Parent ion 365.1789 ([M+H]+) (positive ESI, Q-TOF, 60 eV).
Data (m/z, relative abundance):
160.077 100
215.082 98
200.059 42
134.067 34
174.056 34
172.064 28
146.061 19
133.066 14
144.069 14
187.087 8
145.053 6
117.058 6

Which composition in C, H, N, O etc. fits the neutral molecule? C18H22F2N4O2
Any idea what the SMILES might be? n1c(-c2cccc(OC)c2)[nH]c(C)c1C(=O)NC1CCN(CC(F)F)C1
